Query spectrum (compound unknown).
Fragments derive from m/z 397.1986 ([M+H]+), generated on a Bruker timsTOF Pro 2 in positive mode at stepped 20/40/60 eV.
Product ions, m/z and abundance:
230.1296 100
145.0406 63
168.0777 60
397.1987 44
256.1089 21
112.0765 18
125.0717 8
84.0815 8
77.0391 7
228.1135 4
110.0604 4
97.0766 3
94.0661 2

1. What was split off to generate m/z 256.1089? C6H11N3O
2. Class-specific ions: 84.0815 = tetrahydropyridinium (piperidine type), 77.0391 = phenyl
3. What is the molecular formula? C20H24N6O3
4. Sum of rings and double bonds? 12
5. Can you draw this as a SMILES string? Cc1noc(CCCNC(=O)N2CCC(c3nc(-c4ccccc4)no3)CC2)n1
